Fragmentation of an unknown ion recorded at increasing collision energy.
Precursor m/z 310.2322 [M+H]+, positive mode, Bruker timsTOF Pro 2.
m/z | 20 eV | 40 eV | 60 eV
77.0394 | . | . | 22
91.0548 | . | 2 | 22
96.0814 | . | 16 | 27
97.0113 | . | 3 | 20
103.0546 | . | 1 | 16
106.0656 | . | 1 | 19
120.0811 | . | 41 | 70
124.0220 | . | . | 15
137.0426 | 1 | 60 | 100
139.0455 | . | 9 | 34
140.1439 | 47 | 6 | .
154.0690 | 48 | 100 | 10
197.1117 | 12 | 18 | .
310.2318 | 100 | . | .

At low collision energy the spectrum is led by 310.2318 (C17H32N3S+); at high energy, 137.0426 (C8H9S+) takes over.
1. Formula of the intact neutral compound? C17H31N3S
2. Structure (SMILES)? CC1(C)CC(NCc2cnc(C(C)(C)C)s2)CC(C)(C)N1
